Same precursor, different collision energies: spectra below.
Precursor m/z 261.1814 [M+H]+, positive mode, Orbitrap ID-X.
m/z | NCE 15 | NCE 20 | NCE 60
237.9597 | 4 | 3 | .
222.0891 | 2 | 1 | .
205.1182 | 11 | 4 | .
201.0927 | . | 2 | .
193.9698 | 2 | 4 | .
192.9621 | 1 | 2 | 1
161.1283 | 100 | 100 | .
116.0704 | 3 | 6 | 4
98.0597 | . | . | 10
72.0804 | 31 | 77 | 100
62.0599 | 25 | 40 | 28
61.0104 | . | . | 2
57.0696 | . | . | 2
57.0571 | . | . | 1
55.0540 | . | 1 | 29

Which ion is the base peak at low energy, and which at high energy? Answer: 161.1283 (C7H17N2O2+) and 72.0804 (C4H10N+), respectively.
1. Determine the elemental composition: C12H24N2O4
2. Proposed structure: CON(C)C(=O)C(NC(=O)OC(C)(C)C)C(C)C
